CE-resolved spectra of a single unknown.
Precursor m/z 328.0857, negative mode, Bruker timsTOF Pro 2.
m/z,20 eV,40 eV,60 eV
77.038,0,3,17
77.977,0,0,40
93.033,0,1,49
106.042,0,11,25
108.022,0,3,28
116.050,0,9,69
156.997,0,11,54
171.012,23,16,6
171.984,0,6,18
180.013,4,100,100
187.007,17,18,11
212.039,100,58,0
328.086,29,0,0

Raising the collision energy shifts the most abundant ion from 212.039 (C9H10NO3S-) to 180.013 (C8H6NO2S-).
1. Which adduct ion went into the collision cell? [M-H]-
2. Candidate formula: C14H19NO6S
3. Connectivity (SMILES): COc1ccccc1S(=O)(=O)N1CC(C)(C)OCC1C(=O)O
